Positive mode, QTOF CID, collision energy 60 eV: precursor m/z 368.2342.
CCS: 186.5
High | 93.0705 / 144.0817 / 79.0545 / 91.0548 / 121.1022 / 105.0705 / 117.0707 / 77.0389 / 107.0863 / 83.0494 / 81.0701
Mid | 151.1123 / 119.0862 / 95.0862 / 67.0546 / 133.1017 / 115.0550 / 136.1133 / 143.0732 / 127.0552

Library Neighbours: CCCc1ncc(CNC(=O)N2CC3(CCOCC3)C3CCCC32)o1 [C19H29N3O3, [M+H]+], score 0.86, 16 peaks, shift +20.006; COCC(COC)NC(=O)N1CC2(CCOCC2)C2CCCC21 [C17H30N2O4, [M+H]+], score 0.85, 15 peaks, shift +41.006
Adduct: [M+H]+
Neutral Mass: 367.2260
Candidate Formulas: C21H34ClNO2 (-2.4 ppm), C22H29N3O2 (+2.6 ppm), C14H33N5O4S (+4.4 ppm), C17H29F4N3O (+6.1 ppm), C12H33N9S2 (-8.5 ppm); 32 CHNOPSFCl formulas within 10 ppm
Formula: C22H29N3O2
Diagnostic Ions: 91.0548 = benzyl/tropylium; 77.0389 = phenyl
Smiles: O=C(NCCc1cccc2[nH]ccc12)N1CC2(CCOCC2)C2CCCC21
